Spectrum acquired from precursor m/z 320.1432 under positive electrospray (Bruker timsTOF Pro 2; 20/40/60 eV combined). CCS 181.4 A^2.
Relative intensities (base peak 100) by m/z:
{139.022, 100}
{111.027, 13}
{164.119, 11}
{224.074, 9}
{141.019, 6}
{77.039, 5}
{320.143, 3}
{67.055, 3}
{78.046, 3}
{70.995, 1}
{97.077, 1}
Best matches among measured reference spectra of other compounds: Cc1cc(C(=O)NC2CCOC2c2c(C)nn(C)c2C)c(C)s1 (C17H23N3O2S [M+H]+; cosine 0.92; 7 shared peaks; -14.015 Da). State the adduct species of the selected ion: [M+H]+. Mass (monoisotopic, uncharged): 319.1354. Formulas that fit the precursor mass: C16H21N3O2S (+1.5 ppm), C13H20ClF2N5 (-5.0 ppm), C14H20F3N3S (+9.2 ppm); 42 CHNOPSFCl formulas within 10 ppm. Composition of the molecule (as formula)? C16H21N3O2S. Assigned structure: Cc1cc(C(=O)NC2CCOC2c2cnn(C)c2C)c(C)s1. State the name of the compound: N-[(2R,3S)-2-(1,5-dimethyl-1H-pyrazol-4-yl)oxolan-3-yl]-2,5-dimethylthiophene-3-carboxamide.
